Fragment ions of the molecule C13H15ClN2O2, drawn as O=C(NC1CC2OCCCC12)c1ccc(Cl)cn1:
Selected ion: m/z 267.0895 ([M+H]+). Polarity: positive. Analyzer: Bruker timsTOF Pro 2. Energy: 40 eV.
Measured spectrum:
67.0536; 8% (C5H7+)
69.0334; 9% (C4H5O+)
77.0383; 27% (C6H5+)
81.0695; 5% (C6H9+)
91.0540; 21% (C7H7+)
93.0697; 13% (C7H9+)
111.0809; 24% (C7H11O+)
111.9949; 100% (C5H3ClN+)
139.9901; 37% (C6H3ClNO+)
157.0159; 5% (C6H6ClN2O+)
Collision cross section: 156.3
